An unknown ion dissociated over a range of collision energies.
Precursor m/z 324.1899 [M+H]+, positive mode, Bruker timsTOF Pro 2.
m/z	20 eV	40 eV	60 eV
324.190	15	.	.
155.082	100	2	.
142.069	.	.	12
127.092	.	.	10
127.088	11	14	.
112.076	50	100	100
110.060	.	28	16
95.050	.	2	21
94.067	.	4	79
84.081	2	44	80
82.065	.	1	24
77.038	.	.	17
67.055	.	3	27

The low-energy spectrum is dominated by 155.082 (C7H11N2O2+), the high-energy spectrum by 112.076 (C6H10NO+).
Key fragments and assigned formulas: 155.082 C7H11N2O2+; 127.088 C6H11N2O+; 112.076 C6H10NO+; 110.060 C6H8NO+; 84.081 C5H10N+; 82.065 C5H8N+; 77.038 C6H5+; 67.055 C5H7+. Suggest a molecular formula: C14H24F3N3O2. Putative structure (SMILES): FC(F)(F)C(CC(C)(C)C)NC(=O)N1CCC(C(N)=O)CC1.
